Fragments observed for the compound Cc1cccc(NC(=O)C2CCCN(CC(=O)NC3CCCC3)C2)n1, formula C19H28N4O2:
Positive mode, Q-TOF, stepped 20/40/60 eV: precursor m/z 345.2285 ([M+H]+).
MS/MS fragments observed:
strong (>30%): 124.077 [C7H10NO+] 345.230 [C19H29N4O2+]
medium (5-30%): 96.082 [C6H10N+] 109.077 [C6H9N2+] 121.077 [C7H9N2+] 152.071 [C8H10NO2+] 232.145 [C13H18N3O+]
weak (<5%): 92.051 [C6H6N+] 135.057 [C7H7N2O+] 175.087 [C10H11N2O+] 201.103 [C12H13N2O+] 203.119 [C12H15N2O+]
